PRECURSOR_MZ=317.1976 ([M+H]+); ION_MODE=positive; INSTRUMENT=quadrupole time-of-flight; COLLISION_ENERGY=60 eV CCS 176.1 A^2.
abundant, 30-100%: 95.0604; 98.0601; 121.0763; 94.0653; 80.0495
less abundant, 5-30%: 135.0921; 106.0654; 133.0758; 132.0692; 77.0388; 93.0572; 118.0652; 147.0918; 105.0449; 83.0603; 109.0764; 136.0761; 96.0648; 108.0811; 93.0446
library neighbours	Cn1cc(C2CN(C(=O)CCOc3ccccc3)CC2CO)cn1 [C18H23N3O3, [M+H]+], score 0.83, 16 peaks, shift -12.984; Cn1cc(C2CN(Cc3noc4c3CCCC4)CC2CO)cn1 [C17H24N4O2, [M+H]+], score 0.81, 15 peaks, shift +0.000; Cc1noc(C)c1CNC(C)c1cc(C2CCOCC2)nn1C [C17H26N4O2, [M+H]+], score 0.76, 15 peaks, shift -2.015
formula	C17H24N4O2
groups	amide; alcohol; pyrrolidine; pyrazole
smiles	Cn1cc(C2CN(C(=O)CCCn3cccc3)CC2CO)cn1
